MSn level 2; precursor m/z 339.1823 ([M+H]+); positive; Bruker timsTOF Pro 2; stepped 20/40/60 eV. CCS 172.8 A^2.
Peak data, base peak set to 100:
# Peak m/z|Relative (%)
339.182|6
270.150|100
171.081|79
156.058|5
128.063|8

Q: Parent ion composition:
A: C19H23N4O2+
Q: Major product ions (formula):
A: 270.150 C17H20NO2+; 171.081 C12H11O+; 128.063 C10H8+
Q: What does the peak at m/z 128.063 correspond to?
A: C10H8+
Q: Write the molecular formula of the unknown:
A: C19H22N4O2
Q: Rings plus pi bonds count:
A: 11
Q: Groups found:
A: amide, methoxy, benzene ring
Q: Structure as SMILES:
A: COc1ccc2cccc(CC(=O)NC(C)CCn3cncn3)c2c1
